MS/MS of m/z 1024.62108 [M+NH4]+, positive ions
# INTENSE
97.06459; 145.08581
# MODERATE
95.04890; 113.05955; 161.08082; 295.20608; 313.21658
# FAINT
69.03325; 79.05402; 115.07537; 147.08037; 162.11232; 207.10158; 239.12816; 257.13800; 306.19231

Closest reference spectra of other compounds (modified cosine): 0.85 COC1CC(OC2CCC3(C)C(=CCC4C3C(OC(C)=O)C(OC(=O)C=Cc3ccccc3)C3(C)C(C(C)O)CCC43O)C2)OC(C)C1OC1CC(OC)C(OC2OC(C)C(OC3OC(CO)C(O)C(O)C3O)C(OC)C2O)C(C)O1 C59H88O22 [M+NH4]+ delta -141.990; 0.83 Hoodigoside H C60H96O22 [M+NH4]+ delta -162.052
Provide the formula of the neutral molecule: C54H86O17
Annotated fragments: 145.08581 C7H13O3+; 97.06459 C6H9O+; 95.04890 C6H7O+
Pathway, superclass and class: Terpenoids; Steroids
Best-matching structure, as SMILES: CC=C(C)C(=O)OC1CC2C(CC=C3CC(OC4CC(OC)C(OC5CC(OC)C(OC6CC(OC)C(OC7CC(OC)C(O)C(C)O7)C(C)O6)C(C)O5)C(C)O4)CCC32C)C2(O)CCC(C(C)=O)C12C
Organisms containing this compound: Hoodia gordonii
Instrument: Orbitrap ID-X
Collision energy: 20% (normalized)
